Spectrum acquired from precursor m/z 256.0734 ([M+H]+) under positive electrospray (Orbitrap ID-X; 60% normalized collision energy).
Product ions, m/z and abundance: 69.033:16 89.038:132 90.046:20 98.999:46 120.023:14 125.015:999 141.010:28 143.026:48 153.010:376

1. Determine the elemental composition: C12H14ClNO3
2. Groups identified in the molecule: carboxylic acid; amide; benzene ring; aryl chloride
3. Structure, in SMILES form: Cc1cc(Cl)ccc1C(=O)NC(C)CC(=O)O
